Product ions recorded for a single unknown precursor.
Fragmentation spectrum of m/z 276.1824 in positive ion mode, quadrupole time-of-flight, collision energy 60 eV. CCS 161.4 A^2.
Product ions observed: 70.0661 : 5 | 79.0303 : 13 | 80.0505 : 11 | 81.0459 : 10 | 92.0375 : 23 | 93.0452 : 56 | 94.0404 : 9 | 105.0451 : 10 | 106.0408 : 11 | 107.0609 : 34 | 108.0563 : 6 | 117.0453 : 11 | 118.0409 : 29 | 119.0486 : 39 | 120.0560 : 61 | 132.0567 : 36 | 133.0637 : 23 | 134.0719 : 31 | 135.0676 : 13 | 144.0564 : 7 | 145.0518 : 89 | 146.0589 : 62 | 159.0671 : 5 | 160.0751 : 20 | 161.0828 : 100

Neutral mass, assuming [M+H]+: 276.1824 - 1.0073 = 275.1751 Da.
7 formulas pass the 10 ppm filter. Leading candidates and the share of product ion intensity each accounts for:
C14H21N5O +1.9 ppm, 100%
C9H21F4N5 +6.6 ppm, 11%
C13H25NO5 +6.7 ppm, 9%
Best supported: C14H21N5O, mass error +1.9 ppm, RDBE 7.
Major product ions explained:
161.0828 C8H9N4+, loss of C6H13NO
145.0518 C7H5N4+, loss of C7H17NO
134.0719 C7H8N3+, loss of C7H14N2O
132.0567 C7H6N3+, loss of C7H16N2O
120.0560 C6H6N3+, loss of C8H16N2O
118.0409 C6H4N3+, loss of C8H18N2O
107.0609 C6H7N2+, loss of C8H15N3O
93.0452 C5H5N2+, loss of C9H17N3O
92.0375 C5H4N2+, loss of C9H18N3O
Annotation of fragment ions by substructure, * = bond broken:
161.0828 *CCN(C)c1nccnc1C#N
145.0518 *CN(C)c1nccnc1C#N
134.0719 *CCN(C)c1nccnc1*
132.0567 *CCN(C)c1nccnc1*
Spectrum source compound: CN(CCN1CCOC(C)(C)C1)c1nccnc1C#N, C14H21N5O.
